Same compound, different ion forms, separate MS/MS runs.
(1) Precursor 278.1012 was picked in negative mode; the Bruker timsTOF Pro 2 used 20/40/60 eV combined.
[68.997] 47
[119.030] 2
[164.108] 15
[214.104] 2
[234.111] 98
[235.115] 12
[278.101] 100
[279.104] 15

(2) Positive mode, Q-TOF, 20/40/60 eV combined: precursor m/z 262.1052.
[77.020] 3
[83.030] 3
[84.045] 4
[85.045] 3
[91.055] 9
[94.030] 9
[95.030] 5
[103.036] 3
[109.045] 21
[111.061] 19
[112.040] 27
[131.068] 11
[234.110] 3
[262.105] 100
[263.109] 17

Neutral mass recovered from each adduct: 279.1085 from 278.1012 as [M-H]-, 279.1085 from 262.1052 as [M+H-H2O]+.
Q: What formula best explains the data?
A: C12H16F3NO3
Q: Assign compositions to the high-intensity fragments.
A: from the [M+H-H2O]+ precursor, 234.110 C11H15F3NO+, 131.068 C7H9F2+, 112.040 C5H6NO2+, 109.045 C7H6F+, 84.045 C4H6NO+
Q: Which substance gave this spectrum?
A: 2-[(1-cyclopentyl-2,2,2-trifluoroethyl)carbamoyl]cyclopropane-1-carboxylic acid
Q: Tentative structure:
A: O=C(O)C1CC1C(=O)NC(C1CCCC1)C(F)(F)F
